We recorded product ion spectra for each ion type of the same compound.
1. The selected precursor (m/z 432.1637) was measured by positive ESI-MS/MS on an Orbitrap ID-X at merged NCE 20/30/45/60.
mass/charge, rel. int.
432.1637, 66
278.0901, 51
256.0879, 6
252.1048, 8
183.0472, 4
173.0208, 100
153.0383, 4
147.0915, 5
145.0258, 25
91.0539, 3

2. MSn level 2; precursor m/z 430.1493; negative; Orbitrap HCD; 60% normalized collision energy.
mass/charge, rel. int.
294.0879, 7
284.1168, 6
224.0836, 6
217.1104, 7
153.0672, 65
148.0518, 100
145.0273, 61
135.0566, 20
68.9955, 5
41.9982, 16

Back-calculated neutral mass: 431.1564 from 432.1637 as [M+H]+, 431.1566 from 430.1493 as [M-H]-.
1. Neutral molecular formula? C21H20F3N5O2
2. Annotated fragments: from the [M-H]- precursor, 148.0518 C7H6N3O-; 145.0273 C7H4F3-; 135.0566 C7H7N2O-; 68.9955 CF3-; 41.9982 CNO-
3. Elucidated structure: CC(C)c1cc(=O)nc(-n2nc(C3CC3)cc2NC(=O)c2ccccc2C(F)(F)F)[nH]1
